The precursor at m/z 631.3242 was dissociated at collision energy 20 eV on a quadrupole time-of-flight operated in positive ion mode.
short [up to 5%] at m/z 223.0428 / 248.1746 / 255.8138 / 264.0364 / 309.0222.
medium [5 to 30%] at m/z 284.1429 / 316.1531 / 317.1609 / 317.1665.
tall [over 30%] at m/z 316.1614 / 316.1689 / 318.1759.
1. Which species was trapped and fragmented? [2M+H]+
2. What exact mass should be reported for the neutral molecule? 315.1583
3. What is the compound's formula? C17H21N3O3
4. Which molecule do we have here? methyl 3-({[1-methyl-5-(propan-2-yl)-1H-pyrazol-3-yl]formamido}methyl)benzoate
5. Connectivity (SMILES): COC(=O)c1cccc(CNC(=O)c2cc(C(C)C)n(C)n2)c1
